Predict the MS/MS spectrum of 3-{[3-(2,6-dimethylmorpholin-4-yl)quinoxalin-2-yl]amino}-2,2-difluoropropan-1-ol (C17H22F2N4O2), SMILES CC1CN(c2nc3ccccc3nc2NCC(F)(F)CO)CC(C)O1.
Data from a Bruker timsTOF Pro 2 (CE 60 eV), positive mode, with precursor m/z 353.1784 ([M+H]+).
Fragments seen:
119.0608 21
131.0607 21 C8H7N2+
144.0573 30
170.0694 35
171.0673 100
172.0750 21
184.0813 35
185.0837 30
